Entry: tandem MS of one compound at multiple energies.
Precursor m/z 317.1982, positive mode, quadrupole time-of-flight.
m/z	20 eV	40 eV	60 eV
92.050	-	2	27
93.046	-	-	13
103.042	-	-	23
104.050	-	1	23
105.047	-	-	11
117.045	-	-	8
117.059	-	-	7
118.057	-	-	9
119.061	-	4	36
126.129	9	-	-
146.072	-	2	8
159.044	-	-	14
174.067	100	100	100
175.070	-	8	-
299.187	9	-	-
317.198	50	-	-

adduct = [M+H]+
fragments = 174.067 C9H8N3O+; 93.046 C5H5N2+; 92.050 C6H6N+
formula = C17H24N4O2
smiles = C1CN(C(=O)c2cnn(C)c2-n2cccc2)CC(C)(C)CC1O
